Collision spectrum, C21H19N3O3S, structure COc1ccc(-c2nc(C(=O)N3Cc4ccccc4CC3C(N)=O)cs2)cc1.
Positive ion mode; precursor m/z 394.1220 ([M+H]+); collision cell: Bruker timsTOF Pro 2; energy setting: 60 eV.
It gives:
<5%: 130.065 158.061 163.022 192.028 220.024
5-30%: 139.022 175.009
>30%: 133.053 146.061 190.033 218.028
Collision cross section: 192.8
